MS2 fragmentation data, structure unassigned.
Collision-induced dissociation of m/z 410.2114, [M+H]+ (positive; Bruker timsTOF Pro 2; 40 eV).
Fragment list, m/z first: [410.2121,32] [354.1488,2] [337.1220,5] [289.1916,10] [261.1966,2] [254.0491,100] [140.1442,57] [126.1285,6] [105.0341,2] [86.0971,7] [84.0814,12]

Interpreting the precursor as [M+H]+ gives M = 410.2114 - 1.0073, i.e. 409.2041 Da.
80 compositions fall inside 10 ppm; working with C20H31N3O4S (+1.5 ppm; RDBE 7).
Fragments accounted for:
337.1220 C16H21N2O4S+, loss of C4H11N
289.1916 C17H25N2O2+, loss of C3H7NO2S
254.0491 C11H12NO4S+, loss of C9H20N2
140.1442 C9H18N+, loss of C11H14N2O4S
126.1285 C8H16N+, loss of C12H16N2O4S
86.0971 C5H12N+, loss of C15H20N2O4S
84.0814 C5H10N+, loss of C15H22N2O4S
Matched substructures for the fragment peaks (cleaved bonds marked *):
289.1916 *c1cc(C(=O)NCC2CCCN2CC(C)C)ccc1OC
254.0491 *C(=O)c1ccc(OC)c(S(=O)(=O)NC2CC2)c1
140.1442 *CC1CCCN1CC(C)C
126.1285 *C1CCCN1CC(C)C
Record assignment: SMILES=COc1ccc(C(=O)NCC2CCCN2CC(C)C)cc1S(=O)(=O)NC1CC1; formula=C20H31N3O4S
